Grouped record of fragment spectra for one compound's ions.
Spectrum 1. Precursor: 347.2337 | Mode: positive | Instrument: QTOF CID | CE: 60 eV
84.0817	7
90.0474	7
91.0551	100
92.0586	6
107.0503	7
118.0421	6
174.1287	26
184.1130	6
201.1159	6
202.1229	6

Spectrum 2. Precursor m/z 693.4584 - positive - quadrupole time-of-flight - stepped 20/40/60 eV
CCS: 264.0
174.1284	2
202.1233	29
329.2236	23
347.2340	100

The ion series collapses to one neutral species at 346.2264 from 347.2337 as [M+H]+, 346.2256 from 693.4584 as [2M+H]+.
Q: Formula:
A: C20H30N2O3
Q: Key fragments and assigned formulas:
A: from the [2M+H]+ precursor, 347.2340 C20H31N2O3+, 329.2236 C20H29N2O2+, 202.1233 C13H16NO+
Q: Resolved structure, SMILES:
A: c1(C(=O)N2CCCCC2)ccc(CNC(C)C2(O)CCOCC2)cc1
